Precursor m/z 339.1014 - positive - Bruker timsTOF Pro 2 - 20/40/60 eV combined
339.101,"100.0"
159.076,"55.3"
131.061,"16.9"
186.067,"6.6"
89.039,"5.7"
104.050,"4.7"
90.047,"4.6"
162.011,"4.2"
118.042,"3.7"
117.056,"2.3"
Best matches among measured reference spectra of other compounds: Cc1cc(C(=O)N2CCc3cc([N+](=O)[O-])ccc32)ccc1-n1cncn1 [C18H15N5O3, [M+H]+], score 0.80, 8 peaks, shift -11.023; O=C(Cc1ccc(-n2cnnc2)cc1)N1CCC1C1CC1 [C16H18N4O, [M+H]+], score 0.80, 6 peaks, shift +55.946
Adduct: [M+H]+
Candidate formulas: C18H15ClN4O (+2.0 ppm), C10H16ClF5N4O (+2.5 ppm), C16H19FN2OS2 (+5.4 ppm); 93 CHNOPSFCl formulas within 10 ppm
What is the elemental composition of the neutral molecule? C18H15ClN4O
Identify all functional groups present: amide, benzene ring, aryl chloride
Best-matching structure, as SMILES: Cc1cc(C(=O)N2CCc3c(Cl)cccc32)ccc1-n1cncn1
Library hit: 4-chloro-1-[3-methyl-4-(1H-1,2,4-triazol-1-yl)benzoyl]-2,3-dihydro-1H-indole
